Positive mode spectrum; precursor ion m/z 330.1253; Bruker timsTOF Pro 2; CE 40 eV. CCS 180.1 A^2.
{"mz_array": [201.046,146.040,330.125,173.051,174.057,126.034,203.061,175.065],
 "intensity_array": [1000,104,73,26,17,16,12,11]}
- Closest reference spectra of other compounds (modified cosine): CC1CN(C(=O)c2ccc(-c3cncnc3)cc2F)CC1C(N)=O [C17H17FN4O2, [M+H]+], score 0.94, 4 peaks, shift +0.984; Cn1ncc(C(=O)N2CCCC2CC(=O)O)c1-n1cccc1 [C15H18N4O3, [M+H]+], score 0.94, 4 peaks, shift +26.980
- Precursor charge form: [M+H]+
- Mass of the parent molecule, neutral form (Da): 329.1176
- Identify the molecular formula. C17H16FN3O3
- Loss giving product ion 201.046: C6H11NO2
- Inferred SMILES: CC1CN(C(=O)c2ccc(-c3cncnc3)cc2F)CC1C(=O)O
